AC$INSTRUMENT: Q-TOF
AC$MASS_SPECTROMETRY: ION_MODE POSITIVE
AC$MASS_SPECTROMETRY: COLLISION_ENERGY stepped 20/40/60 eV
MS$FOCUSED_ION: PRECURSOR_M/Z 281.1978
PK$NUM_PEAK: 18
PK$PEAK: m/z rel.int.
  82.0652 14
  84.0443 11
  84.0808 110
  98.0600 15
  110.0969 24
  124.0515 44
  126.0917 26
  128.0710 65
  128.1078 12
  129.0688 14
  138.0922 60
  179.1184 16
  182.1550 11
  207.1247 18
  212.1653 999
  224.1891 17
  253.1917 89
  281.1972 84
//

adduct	[M+H]+
formula	C14H24N4O2
smiles	CC(C)COC1CCN(C(=O)CCn2ccnn2)CC1
